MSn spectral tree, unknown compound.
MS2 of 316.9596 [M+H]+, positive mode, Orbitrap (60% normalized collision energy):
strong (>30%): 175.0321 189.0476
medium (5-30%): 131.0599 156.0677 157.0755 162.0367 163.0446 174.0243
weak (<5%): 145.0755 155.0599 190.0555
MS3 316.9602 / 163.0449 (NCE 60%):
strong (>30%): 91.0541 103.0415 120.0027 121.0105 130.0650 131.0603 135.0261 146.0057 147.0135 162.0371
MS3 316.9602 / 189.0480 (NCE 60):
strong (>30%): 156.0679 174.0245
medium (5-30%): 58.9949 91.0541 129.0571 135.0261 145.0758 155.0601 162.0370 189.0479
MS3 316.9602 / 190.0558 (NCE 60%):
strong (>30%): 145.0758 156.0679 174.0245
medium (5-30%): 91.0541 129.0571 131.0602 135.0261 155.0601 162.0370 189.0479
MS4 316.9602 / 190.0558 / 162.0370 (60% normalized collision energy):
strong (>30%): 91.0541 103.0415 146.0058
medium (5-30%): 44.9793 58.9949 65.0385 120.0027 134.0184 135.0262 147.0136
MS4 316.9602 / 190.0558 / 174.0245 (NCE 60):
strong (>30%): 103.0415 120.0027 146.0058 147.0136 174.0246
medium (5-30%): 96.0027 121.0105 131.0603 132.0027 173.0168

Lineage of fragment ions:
C10H10IN2S+, minus HI gives C10H9N2S+
C10H10IN2S+, minus I gives C10H10N2S+, minus CH2N gives C9H8NS+
C10H10IN2S+, minus I gives C10H10N2S+, minus CH4 gives C9H6N2S+
Formula	C10H9IN2S
Smiles	c1cc(-c2c(C)sc(C)c2I)ncn1
